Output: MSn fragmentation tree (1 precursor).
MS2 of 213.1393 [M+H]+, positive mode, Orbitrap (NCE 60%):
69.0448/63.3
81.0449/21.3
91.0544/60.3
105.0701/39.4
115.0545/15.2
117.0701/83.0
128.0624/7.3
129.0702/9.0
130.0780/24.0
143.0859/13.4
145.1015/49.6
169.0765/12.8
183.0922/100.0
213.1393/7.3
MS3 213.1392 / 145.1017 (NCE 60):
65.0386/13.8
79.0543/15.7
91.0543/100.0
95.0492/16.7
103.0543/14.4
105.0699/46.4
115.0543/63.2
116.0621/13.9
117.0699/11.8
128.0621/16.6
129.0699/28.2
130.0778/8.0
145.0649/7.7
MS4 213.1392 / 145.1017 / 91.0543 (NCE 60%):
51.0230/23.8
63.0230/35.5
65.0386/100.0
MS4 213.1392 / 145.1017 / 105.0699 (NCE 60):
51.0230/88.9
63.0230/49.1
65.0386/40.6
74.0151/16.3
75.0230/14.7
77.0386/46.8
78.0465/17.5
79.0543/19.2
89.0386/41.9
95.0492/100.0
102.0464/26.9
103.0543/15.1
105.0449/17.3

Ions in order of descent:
C14H17N2+, minus C3H4N2 gives C11H13+, minus C4H6 gives C7H7+
C14H17N2+, minus C3H4N2 gives C11H13+, minus C3H4 gives C8H9+
{"formula": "C14H16N2", "class": "Benzenoids > Indanes", "smiles": "c1ccc2c(c1)CC(CC)(c1cnc[nH]1)C2", "name": "Atipamezole"}
